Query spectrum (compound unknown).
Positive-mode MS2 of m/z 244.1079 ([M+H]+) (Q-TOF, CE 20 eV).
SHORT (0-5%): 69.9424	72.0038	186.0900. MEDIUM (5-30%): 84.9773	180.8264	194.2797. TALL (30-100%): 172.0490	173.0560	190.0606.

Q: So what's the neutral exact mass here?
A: 243.1008
Q: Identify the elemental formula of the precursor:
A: C13H14N3O2+
Q: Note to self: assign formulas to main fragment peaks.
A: 190.0606 C9H8N3O2+; 173.0560 C9H7N3O+; 172.0490 C9H6N3O+
Q: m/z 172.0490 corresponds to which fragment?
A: C9H6N3O+
Q: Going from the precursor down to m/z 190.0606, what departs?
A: C4H6
Q: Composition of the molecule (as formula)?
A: C13H13N3O2
Q: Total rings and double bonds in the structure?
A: 9
Q: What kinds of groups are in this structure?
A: ester, pyridine, pyrazole
Q: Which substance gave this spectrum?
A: but-3-en-2-yl 6-(1H-pyrazol-1-yl)pyridine-2-carboxylate
Q: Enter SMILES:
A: C=CC(C)OC(=O)c1cccc(-n2cccn2)n1
